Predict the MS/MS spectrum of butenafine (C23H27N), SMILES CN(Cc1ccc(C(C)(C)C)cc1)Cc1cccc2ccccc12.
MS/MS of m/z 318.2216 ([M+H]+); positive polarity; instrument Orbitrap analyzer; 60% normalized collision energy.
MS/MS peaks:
# +++, 30-100%
141.0699
# ++, 5-30%
147.1169; 132.0934; 119.0855; 105.0698
# +, 0-5%
115.0542; 117.0698
